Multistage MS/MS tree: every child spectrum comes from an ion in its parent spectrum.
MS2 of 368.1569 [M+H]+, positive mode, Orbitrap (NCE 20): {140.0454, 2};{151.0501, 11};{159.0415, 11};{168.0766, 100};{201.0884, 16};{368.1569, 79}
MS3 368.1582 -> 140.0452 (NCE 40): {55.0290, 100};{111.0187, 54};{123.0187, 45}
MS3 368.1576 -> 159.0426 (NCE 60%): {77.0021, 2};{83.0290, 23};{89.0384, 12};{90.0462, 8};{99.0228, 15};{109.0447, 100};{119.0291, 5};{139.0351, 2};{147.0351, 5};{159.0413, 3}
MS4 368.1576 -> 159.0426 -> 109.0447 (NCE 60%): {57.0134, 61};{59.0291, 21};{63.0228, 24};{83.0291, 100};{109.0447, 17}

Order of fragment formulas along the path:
C18H21F3N3O2+ -(C13H15F3)-> C5H6N3O2+
C18H21F3N3O2+ -(C10H16F3O)-> C8H5N3O+
{"formula": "C18H20F3N3O2", "smiles": "C(NC(=O)c1cnn2c1OCCC2)(c1cccc(C(F)(F)F)c1)C(C)C"}
